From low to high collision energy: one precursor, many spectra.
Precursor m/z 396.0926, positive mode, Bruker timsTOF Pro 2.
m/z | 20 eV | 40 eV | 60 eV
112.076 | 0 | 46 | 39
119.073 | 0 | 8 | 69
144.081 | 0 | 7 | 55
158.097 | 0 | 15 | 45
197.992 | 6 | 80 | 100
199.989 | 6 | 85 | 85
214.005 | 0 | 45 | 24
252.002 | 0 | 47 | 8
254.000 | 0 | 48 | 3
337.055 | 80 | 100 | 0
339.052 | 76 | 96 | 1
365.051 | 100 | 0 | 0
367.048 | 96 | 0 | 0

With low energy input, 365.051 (C16H18BrN2O3+) is the prominent product ion; with high energy input, 197.992 (C8H9BrN+) is.
adduct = [M+H]+
fragments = 365.051 C16H18BrN2O3+, 337.055 C15H18BrN2O2+, 252.002 C11H11BrNO+, 197.992 C8H9BrN+, 158.097 C11H12N+, 144.081 C10H10N+, 119.073 C8H9N+, 112.076 C6H10NO+
formula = C17H22BrN3O3
smiles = C1(=O)CC(C(=O)N(CC)CC(=O)NC)CN1c1ccc(Br)c(C)c1
